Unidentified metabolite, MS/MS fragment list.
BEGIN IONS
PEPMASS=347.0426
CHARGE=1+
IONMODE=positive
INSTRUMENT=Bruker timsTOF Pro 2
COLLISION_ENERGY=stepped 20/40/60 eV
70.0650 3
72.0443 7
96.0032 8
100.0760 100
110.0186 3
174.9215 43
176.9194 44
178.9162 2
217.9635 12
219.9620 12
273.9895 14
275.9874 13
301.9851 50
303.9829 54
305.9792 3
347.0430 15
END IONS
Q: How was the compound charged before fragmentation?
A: [M+H]+
Q: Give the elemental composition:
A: C13H19BrN2O2S
Q: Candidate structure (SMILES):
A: CN(C)C(C(=O)N1CCCOCC1)c1cc(Br)cs1
